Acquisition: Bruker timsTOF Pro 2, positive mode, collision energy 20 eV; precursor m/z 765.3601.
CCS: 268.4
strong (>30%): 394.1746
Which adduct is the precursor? [2M+Na]+. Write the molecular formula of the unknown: C20H25N3O4. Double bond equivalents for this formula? 10.
